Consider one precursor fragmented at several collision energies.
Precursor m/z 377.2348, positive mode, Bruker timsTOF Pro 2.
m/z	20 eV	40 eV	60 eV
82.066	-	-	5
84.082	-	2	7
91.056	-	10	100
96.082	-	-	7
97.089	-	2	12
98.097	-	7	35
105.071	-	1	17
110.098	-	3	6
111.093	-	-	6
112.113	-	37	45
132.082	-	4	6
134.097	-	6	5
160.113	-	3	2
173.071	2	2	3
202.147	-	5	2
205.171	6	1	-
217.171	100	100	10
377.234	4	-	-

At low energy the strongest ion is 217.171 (C14H21N2+), but at high energy 91.056 (C7H7+) outgrows it.
1. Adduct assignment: [M+H]+
2. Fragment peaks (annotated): 217.171 C14H21N2+; 112.113 C7H14N+; 105.071 C8H9+; 98.097 C6H12N+; 97.089 C6H11N+; 91.056 C7H7+
3. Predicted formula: C23H28N4O
4. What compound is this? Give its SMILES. CC1(C)CN(CCc2nc3ccccc3c(=O)[nH]2)CCN1Cc1ccccc1
5. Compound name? 2-[2-(4-benzyl-3,3-dimethylpiperazin-1-yl)ethyl]-3,4-dihydroquinazolin-4-one
